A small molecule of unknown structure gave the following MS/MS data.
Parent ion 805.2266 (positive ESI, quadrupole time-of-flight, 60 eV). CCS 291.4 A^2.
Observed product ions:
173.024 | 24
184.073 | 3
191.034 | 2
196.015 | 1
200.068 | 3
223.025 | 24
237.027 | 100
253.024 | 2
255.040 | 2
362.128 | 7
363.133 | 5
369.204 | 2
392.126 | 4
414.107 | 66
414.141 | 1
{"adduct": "[2M+Na]+", "neutral_mass": "391.1168", "precursor_ion": "C42H34N6NaO10+", "formula": "C21H17N3O5", "name": "2-oxo-N-{4-[4-(propan-2-yloxy)phenyl]-1,2,5-oxadiazol-3-yl}-2H-chromene-3-carboxamide", "smiles": "CC(C)Oc1ccc(-c2nonc2NC(=O)c2cc3ccccc3oc2=O)cc1"}
